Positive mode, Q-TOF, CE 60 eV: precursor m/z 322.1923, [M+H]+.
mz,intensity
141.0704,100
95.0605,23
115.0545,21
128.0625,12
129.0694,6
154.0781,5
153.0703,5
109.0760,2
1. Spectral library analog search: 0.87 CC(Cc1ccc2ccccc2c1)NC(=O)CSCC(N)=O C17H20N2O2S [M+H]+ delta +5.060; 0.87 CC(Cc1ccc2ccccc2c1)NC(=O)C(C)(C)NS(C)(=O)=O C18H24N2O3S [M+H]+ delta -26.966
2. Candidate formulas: C20H23N3O (+2.8 ppm), C10H24FN9S (-2.9 ppm), C12H27N5O3S (+4.9 ppm), C16H29ClFNO2 (-6.4 ppm), C13H20FN9 (+7.6 ppm); 16 CHNOPSFCl formulas within 10 ppm
3. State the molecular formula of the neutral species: C20H23N3O
4. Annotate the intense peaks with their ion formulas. 141.0704 C11H9+, 128.0625 C10H8+, 95.0605 C5H7N2+
5. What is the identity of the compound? 3-(1-methyl-1H-pyrazol-4-yl)-N-[1-(naphthalen-2-yl)propan-2-yl]propanamide
6. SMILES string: CC(Cc1ccc2ccccc2c1)NC(=O)CCc1cnn(C)c1
